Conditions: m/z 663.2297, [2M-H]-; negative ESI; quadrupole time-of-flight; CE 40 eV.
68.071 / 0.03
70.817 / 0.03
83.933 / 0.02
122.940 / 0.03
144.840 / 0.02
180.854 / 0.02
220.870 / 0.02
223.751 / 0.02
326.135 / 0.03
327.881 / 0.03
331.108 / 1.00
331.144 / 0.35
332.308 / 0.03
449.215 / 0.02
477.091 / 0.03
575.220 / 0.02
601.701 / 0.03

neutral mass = 332.1172
formula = C17H17FN2O4
